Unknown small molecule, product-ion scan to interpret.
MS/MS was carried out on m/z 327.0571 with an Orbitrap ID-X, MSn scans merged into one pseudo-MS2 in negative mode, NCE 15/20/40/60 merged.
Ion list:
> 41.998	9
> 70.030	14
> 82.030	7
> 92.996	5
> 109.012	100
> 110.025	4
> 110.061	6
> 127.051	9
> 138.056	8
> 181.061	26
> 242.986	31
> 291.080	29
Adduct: [M+Cl]-
Neutral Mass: 292.0882
Neutral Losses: ClH (hydrogen chloride) to 291.080
Diagnostic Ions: 41.998 = cyanate
Formula: C14H16N2O3S
Rdbe: 8
Smiles: N(C(=O)CCSc1ccccc1)C1CCC(=O)NC1=O
